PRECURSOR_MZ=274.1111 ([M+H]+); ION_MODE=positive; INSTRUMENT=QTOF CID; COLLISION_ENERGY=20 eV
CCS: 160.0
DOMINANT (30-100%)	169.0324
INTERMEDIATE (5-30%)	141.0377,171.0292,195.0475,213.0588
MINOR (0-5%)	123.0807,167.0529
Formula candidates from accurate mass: C12H19NO4S (+1.3 ppm), C15H16ClN3 (+2.0 ppm), C13H15N5S (-3.6 ppm); 23 CHNOPSFCl formulas within 10 ppm. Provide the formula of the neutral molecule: C12H19NO4S. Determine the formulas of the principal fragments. 213.0588 C10H13O3S+, 195.0475 C10H11O2S+, 169.0324 C8H9O2S+, 167.0529 C9H11OS+, 141.0377 C7H9OS+, 123.0807 C8H11O+. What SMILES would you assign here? CCOc1cc(C)c(C)cc1S(=O)(=O)NCCO. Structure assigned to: 2-ethoxy-N-(2-hydroxyethyl)-4,5-dimethylbenzene-1-sulfonamide.
